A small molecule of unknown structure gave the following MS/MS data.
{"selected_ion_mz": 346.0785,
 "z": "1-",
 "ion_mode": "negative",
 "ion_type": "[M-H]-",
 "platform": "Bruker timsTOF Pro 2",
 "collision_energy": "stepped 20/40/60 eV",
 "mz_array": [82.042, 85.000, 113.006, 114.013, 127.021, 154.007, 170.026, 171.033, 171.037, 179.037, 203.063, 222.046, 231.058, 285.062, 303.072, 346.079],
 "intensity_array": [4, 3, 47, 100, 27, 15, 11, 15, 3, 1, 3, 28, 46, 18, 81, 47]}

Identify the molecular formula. C15H14FN5O2S. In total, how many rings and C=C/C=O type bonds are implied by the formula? 11. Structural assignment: c1(CSc2nnc(C)n2CC(N)=O)ncc(-c2cccc(F)c2)o1. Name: 2-[3-({[5-(3-fluorophenyl)-1,3-oxazol-2-yl]methyl}sulfanyl)-5-methyl-4H-1,2,4-triazol-4-yl]acetamide.
